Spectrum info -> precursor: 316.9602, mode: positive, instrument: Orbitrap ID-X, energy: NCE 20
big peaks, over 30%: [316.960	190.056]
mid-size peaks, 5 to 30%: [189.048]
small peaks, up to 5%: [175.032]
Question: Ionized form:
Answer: [M+H]+
Question: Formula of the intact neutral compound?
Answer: C10H9IN2S
Question: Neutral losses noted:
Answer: I (an iodine radical) to 190.056; HI (hydrogen iodide) to 189.048
Question: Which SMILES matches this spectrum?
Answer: Cc1sc(C)c(-c2ccncn2)c1I
